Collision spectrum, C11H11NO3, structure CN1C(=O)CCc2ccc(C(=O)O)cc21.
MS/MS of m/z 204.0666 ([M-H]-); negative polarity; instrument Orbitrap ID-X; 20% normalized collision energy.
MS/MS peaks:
mass | relative abundance
---: | ---:
120.082 | 5
146.061 | 4
159.032 | 4
160.076 | 100
174.056 | 11
204.066 | 52
